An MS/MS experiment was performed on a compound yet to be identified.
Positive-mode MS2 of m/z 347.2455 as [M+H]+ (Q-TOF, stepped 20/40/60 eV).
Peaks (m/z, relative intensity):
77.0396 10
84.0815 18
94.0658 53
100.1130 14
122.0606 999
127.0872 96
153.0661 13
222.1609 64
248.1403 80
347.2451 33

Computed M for [M+H]+: 347.2455 - 1.0073 = 346.2382
Mass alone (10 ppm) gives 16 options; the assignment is C19H30N4O2, error +3.9 ppm, RDBE 7.
How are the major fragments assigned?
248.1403 C13H18N3O2+, loss of C6H13N
222.1609 C12H20N3O+, loss of C7H11NO
127.0872 C6H11N2O+, loss of C13H20N2O
122.0606 C7H8NO+, loss of C12H23N3O
94.0658 C6H8N+, loss of C13H23N3O2
Compound: Cc1ccc(C(=O)N2CCC(NC(=O)NC3CCCCC3)CC2)n1C; Formula: C19H30N4O2
